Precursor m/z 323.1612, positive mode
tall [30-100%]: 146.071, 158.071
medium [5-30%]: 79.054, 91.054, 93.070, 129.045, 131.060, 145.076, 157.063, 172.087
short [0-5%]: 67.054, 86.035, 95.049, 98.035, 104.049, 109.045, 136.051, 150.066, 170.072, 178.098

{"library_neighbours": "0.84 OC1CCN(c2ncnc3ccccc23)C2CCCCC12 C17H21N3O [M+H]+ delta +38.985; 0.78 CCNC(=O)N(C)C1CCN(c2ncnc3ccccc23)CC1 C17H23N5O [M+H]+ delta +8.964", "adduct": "[M+H]+", "formula": "C17H18N6O", "groups": "benzene ring, pyrrolidine, pyrimidine", "smiles": "O=c1[nH]nc(C2C(C3CC3)CCN2c2ncnc3ccccc23)[nH]1", "instrument": "Orbitrap ID-X", "collision_energy": "NCE 60%"}
